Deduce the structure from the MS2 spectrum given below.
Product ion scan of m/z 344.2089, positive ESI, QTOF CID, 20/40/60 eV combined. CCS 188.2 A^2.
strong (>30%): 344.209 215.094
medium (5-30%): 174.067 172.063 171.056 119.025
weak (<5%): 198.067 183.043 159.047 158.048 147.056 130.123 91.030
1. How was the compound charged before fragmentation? [M+H]+
2. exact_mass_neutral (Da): 343.2008
3. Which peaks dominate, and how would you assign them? 215.094 C11H11N4O+, 174.067 C9H8N3O+, 171.056 C10H7N2O+, 130.123 C7H16NO+, 119.025 C6H3N2O+
4. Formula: C18H25N5O2
5. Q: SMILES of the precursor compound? COCC1CCCN(C(=O)Nc2ccc(-n3nc(C)cc3C)nc2)C1
